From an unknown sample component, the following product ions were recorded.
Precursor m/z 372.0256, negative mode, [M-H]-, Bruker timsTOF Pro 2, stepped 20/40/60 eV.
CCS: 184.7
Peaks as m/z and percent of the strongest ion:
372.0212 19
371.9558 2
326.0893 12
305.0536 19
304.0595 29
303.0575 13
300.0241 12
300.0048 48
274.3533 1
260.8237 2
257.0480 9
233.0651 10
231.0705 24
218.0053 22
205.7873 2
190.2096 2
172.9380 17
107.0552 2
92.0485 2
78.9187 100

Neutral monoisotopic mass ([M-H]-): 372.0256 + 1.0073 = 373.0329 Da
The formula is C15H17BrFNO4 (+1.0 ppm, RDBE 7).
Fragment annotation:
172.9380 C6H3BrF-, loss of C9H13NO4
78.9187 Br-, loss of C15H16FNO4; bromide
Product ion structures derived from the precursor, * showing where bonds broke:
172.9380 *c1cc(F)ccc1Br
Answer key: 3-[1-(2-bromo-5-fluorophenyl)-N-[(oxolan-2-yl)methyl]formamido]propanoic acid (C15H17BrFNO4); SMILES O=C(O)CCN(CC1CCCO1)C(=O)c1cc(F)ccc1Br
